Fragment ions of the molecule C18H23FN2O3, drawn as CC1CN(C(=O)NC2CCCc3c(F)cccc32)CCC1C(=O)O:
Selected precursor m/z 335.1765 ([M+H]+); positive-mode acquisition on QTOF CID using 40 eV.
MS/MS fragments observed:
+ (0-5%): 81.070 [C6H9+] / 108.081 [C7H10N+] / 129.070 [C10H9+] / 134.053 [C9H7F+] / 141.103 [C7H13N2O+] / 147.061 [C10H8F+] / 152.071 [C8H10NO2+]
++ (5-30%): 98.097 [C6H12N+] / 109.045 [C7H6F+] / 124.076 [C7H10NO+] / 126.092 [C7H12NO+] / 142.087 [C7H12NO2+] / 144.102 [C7H14NO2+] / 170.082 [C8H12NO3+]
+++ (30-100%): 149.077 [C10H10F+]
CCS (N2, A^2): 179.3
